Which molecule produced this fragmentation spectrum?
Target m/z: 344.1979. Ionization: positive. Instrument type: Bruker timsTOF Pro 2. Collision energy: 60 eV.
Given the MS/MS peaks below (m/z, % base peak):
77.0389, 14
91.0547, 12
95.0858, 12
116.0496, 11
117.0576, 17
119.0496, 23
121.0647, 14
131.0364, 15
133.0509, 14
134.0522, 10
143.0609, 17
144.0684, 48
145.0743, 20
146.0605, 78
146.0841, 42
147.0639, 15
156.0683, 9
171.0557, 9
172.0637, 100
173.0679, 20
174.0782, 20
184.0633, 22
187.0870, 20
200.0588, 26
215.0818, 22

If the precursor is [M+H]+, then M = 344.1979 - 1.0073 = 343.1906 Da.
Candidates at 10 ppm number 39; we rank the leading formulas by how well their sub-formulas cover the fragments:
C19H25N3O3 +3.0 ppm, 93%
C12H22FN9O2 +7.5 ppm, 77%
C13H26N7O2P +6.0 ppm, 75%
C14H23F2N7O -7.6 ppm, 72%
C16H27ClFN5 -9.6 ppm, 68%
Highest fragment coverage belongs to C19H25N3O3, which deviates by +3.0 ppm and has RDBE 9.
Fragment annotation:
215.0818 C12H11N2O2+, loss of C7H15NO
200.0588 C11H8N2O2+, loss of C8H18NO
187.0870 C11H11N2O+, loss of C8H15NO2
184.0633 C11H8N2O+, loss of C8H18NO2
174.0782 C10H10N2O+, loss of C9H16NO2
172.0637 C10H8N2O+, loss of C9H18NO2
146.0841 C9H10N2+, loss of C10H16NO3
144.0684 C9H8N2+, loss of C10H18NO3
119.0496 C8H7O+, loss of C11H19N3O2
Top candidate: N-[(1-hydroxy-2-methylcyclopentyl)methyl]-1-(4-methoxyphenyl)-5-methyl-1H-pyrazole-3-carboxamide, C19H25N3O3, SMILES COc1ccc(-n2nc(C(=O)NCC3(O)CCCC3C)cc2C)cc1
